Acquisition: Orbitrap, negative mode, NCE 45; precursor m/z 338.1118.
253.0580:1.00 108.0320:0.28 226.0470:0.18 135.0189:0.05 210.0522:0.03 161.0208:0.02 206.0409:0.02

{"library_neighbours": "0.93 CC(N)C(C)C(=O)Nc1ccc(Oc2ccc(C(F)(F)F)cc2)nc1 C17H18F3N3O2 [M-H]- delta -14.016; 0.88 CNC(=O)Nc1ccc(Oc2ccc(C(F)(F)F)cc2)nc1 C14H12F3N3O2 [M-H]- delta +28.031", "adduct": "[M-H]-", "candidate_formulas": "C21H19ClFN (+0.2 ppm), C16H16F3N3O2 (-1.1 ppm), C8H18ClF4N7O (-2.0 ppm), C13H23ClFN3O2S (+2.1 ppm), C13H26ClN3OS2 (-4.4 ppm); 33 CHNOPSFCl formulas within 5 ppm", "formula": "C16H16F3N3O2", "groups": "amide, primary amine, benzene ring, pyridine, trifluoromethyl", "smiles": "CC(N)CC(=O)Nc1ccc(Oc2ccc(C(F)(F)F)cc2)nc1"}
